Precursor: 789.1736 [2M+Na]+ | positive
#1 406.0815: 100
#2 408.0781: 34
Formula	C21H18ClNO4
Precursor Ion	C42H36Cl2N2NaO8+
Fragments	406.0815 C21H18ClNNaO4+
Instrument	Bruker timsTOF Pro 2
Collision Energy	40 eV
Ccs	277.0
